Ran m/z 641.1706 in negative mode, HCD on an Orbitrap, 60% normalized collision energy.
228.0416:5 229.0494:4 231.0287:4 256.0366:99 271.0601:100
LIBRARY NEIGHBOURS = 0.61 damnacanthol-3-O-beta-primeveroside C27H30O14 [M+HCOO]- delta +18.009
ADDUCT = [M+HCOO]-
NEUTRAL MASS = 596.1741
FORMULA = C27H32O15
PRECURSOR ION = C28H33O17-
FRAGMENTS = 271.0601 C15H11O5-; 256.0366 C14H8O5-; 229.0494 C13H9O4-; 228.0416 C13H8O4-
CLASS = Naphthopyrans
NP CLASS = Polyketides > Xanthones > Methyl xanthones
SMILES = COc1cc(OC2OC(COC3OC(CO)C(O)C(O)C3O)C(O)C(O)C2O)c2c(c1)cc(O)c1c(=O)cc(C)oc12
NAME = Isorubrofusarin-6-O-|A-gentiobioside
